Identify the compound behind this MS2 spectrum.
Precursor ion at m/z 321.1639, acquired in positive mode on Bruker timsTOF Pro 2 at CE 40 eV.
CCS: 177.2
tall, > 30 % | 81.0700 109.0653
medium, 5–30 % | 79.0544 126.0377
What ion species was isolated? [M+H]+. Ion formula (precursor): C17H25N2O2S+. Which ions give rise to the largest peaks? 109.0653 C7H9O+, 81.0700 C6H9+, 79.0544 C6H7+. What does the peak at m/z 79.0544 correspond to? C6H7+. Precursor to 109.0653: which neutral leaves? C10H16N2OS. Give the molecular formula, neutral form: C17H24N2O2S. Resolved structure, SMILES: O=C(NCC(c1cccs1)N1CCOCC1)C1C2CCCC21.
